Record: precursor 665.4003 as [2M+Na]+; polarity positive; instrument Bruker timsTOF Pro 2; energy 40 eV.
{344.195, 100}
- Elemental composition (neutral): C17H27N3O3
- Precursor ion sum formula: C34H54N6NaO6+
- Peak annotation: 344.195 C17H27N3NaO3+
- How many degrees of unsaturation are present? 6
